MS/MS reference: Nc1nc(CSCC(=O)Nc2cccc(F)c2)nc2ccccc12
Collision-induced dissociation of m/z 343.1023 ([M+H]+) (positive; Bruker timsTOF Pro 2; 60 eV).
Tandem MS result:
# low abundance
92.049 [C6H6N+], 131.061 [C8H7N2+], 143.061 [C9H7N2+], 146.072, 146.097, 158.072, 192.040
# less abundant
102.034 [C7H4N+], 119.061, 159.080, 173.017
# abundant
129.045 [C8H5N2+], 190.044
Ion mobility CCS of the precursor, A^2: 179.1
